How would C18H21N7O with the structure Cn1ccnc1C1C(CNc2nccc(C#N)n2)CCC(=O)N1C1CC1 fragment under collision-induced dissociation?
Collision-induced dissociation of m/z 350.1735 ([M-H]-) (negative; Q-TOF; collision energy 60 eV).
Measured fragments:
abundant (above 30% of base peak) at m/z 92.0256	119.0356.
less abundant (5-30%) at m/z 118.0425	135.0908.
low abundance (below 5%) at m/z 136.0779.
